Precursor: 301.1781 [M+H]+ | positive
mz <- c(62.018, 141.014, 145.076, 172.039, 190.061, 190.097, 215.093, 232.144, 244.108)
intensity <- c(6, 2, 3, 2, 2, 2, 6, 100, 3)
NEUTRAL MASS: 300.1699
CANDIDATE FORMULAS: C13H25N4O2P (-2.3 ppm), C14H25ClN4O (-2.9 ppm), C15H20N6O (+3.2 ppm); 10 CHNOPSFCl formulas within 5 ppm
FORMULA: C15H20N6O
SMILES: O=C(CCCn1cncn1)N1CCn2nc(C3CC3)cc2C1
INSTRUMENT: Orbitrap ID-X
COLLISION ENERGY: NCE 30
